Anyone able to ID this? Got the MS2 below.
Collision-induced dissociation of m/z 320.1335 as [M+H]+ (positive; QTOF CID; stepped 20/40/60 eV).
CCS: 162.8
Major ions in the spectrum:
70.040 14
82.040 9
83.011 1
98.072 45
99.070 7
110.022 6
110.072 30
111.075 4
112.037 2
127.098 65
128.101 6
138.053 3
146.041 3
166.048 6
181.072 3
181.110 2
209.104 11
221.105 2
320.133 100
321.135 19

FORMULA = C12H16F3N5O2
SMILES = CCn1cnnc1CNC(=O)C1CC(=O)N(CC(F)(F)F)C1
